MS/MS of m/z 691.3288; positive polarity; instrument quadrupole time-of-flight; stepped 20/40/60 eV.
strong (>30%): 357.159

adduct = [2M+Na]+
neutral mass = 334.1693
formula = C18H23FN2O3
